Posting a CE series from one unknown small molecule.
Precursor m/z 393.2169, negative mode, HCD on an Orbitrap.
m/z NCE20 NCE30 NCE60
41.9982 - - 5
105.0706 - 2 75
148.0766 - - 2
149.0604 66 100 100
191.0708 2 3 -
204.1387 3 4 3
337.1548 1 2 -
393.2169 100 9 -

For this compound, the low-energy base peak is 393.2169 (C24H29N2O3-) and the high-energy base peak is 149.0604 (C9H9O2-).
{"adduct": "[M-H]-", "fragments": "149.0604 C9H9O2-, 105.0706 C8H9-", "formula": "C24H30N2O3", "smiles": "Cc1cc(C)cc(C(=O)N(NC(=O)c2ccc3c(c2C)CCCO3)C(C)(C)C)c1", "name": "chromafenozide"}
